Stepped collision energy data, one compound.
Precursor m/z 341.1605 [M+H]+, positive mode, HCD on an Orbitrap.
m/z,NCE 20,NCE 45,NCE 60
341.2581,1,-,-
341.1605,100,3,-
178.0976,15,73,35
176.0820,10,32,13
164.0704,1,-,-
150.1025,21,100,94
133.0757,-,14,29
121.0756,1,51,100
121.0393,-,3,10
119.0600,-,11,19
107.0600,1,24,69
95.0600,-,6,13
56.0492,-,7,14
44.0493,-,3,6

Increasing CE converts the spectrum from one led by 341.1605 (C18H21N4O3+) to one led by 121.0756 (C7H9N2+).
FRAGMENTS	178.0976 C9H12N3O+, 176.0820 C9H10N3O+, 150.1025 C8H12N3+, 133.0757 C8H9N2+, 121.0756 C7H9N2+, 119.0600 C7H7N2+, 107.0600 C6H7N2+, 95.0600 C5H7N2+
FORMULA	C18H20N4O3
SMILES	CCOc1ccc(NC(=O)N2CCN(c3cccnc3)C(=O)C2)cc1
